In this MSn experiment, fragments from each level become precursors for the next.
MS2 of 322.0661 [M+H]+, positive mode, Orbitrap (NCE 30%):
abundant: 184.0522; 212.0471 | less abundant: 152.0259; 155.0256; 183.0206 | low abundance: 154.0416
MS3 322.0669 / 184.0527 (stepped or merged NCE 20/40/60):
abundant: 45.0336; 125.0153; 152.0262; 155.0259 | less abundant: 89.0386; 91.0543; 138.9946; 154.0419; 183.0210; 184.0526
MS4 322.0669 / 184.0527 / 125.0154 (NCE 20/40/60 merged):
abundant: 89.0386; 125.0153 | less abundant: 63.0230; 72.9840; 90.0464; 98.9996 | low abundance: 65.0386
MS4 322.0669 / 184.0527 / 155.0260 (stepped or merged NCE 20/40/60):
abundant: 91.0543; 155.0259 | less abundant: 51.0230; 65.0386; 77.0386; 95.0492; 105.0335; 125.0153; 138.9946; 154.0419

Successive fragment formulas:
C16H17ClNO2S+, minus C7H6OS gives C9H11ClNO+, minus C2H5NO gives C7H6Cl+
C16H17ClNO2S+, minus C7H6OS gives C9H11ClNO+, minus CH3N gives C8H8ClO+
Formula	C16H16ClNO2S
Class	Amino acids, peptides, and analogues
Smiles	COC(=O)C(c1ccccc1Cl)N1CCc2sccc2C1
Name	clopidogrel
